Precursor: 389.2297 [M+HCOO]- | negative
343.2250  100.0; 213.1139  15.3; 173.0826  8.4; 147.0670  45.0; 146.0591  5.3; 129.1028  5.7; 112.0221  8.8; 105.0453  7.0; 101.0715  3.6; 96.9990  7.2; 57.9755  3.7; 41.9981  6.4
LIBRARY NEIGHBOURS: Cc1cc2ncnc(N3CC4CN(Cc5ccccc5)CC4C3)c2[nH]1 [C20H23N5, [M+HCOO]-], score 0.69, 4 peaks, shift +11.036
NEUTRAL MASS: 344.2325
CANDIDATE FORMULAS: C13H28F4N6 (+1.0 ppm), C18H28N6O (-2.8 ppm), C20H37ClS (+3.0 ppm); 8 CHNOPSFCl formulas within 5 ppm
FORMULA: C18H28N6O
NEUTRAL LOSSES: CH2O2 (formic acid from the adduct) to 343.2250
GROUPS: amide, tertiary amine, pyrimidine
NAME: 2-(diethylamino)-N-{[3-({6-methyl-5H-pyrrolo[3,2-d]pyrimidin-4-yl}amino)cyclobutyl]methyl}acetamide
SMILES: CCN(CC)CC(=O)NCC1CC(Nc2ncnc3cc(C)[nH]c23)C1
INSTRUMENT: Orbitrap ID-X, MSn scans merged into one pseudo-MS2
COLLISION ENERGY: NCE 15/20/40/60 merged
